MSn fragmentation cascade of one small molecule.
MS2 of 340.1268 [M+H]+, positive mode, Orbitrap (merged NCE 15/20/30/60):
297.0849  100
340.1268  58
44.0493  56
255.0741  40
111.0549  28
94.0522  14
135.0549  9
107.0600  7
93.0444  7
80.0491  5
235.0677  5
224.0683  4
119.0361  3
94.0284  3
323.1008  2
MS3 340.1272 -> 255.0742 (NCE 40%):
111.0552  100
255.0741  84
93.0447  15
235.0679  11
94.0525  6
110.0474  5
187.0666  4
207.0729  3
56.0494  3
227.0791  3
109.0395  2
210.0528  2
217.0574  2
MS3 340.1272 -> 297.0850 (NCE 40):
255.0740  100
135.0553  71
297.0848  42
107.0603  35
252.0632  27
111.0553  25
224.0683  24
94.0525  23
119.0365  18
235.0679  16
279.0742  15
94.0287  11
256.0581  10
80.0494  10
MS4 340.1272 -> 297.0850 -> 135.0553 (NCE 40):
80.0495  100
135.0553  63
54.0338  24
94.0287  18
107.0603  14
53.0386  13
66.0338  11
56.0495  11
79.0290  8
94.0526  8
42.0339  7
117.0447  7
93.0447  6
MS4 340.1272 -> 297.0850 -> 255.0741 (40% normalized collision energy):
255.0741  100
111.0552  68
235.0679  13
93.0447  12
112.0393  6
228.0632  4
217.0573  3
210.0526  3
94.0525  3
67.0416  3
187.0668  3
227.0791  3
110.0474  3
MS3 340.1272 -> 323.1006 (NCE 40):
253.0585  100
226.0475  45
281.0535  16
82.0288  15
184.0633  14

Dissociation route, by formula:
C16H17F3N3O2+ -(C4H7NO)-> C12H10F3N2O+
C16H17F3N3O2+ -(C2H5N)-> C14H12F3N2O2+ -(C7H5F3O)-> C7H7N2O+
C16H17F3N3O2+ -(C2H5N)-> C14H12F3N2O2+ -(C2H2O)-> C12H10F3N2O+
C16H17F3N3O2+ -(H3N)-> C16H14F3N2O2+
Molecular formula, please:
C16H16F3N3O2
Give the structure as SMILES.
c1nc(Oc2ccc(C(F)(F)F)cc2)ccc1NC(=O)CC(C)N
